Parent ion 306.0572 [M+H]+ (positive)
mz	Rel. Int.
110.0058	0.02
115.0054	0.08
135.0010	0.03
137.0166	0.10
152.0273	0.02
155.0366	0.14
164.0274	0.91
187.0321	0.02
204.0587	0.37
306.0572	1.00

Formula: C13H12ClN5S
Groups: thiophene; pyrazole; pyrimidine; aryl chloride
Name: 4-chloro-1-[(1-{thieno[3,2-d]pyrimidin-4-yl}azetidin-3-yl)methyl]-1H-pyrazole
Smiles: Clc1cnn(CC2CN(c3ncnc4ccsc34)C2)c1
Instrument: Orbitrap ID-X
Collision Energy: merged NCE 20/45/60
